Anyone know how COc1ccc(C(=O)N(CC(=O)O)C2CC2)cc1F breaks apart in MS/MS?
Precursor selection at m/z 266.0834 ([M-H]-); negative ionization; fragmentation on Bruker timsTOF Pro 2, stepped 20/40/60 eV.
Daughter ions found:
<peaks>
110.018 92 (C6H3FO-)
124.034 7 (C7H5FO-)
125.041 21 (C7H6FO-)
137.041 11 (C8H6FO-)
138.012 54 (C7H3FO2-)
149.028 20 (C8H4FNO-)
152.029 14 (C8H5FO2-)
167.051 15 (C9H8FO2-)
178.031 100 (C9H5FNO2-)
178.068 12 (C10H9FNO-)
182.062 11 (C9H9FNO2-)
192.047 9 (C10H7FNO2-)
207.071 36 (C11H10FNO2-)
220.078 7 (C12H11FNO2-)
222.094 24 (C12H13FNO2-)
266.084 25 (C13H13FNO4-)
</peaks>
CCS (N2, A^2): 163.3
